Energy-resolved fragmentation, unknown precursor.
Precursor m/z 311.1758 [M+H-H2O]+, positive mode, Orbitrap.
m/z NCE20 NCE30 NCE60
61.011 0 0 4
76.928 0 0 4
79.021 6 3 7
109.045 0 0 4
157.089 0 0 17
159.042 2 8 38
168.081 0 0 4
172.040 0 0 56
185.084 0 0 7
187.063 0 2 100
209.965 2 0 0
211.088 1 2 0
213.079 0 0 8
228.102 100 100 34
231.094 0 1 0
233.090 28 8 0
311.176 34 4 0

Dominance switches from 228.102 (C14H14NO2+) to 187.063 (C11H9NO2+) across the collision energy range.
Fragments	228.102 C14H14NO2+; 187.063 C11H9NO2+; 157.089 C11H11N+
Formula	C19H24N2O3
Smiles	c1(C)c(C(=O)NCC(O)C2CC2)c2cc(OC)ccc2n1C1CC1
